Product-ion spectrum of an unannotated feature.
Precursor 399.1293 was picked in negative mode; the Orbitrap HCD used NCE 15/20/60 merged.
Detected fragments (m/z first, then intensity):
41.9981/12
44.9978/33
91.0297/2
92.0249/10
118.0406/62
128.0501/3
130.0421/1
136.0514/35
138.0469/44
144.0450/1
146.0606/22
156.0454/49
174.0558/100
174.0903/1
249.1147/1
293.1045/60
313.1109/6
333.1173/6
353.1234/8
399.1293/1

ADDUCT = [M+HCOO]-
NEUTRAL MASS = 354.1304
FORMULA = C16H17F3N4O2
GROUPS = alcohol; urea; benzene ring; imidazole; trifluoromethyl
SMILES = O=C(NCc1nccn1CC(F)(F)F)NC1c2ccccc2CC1O
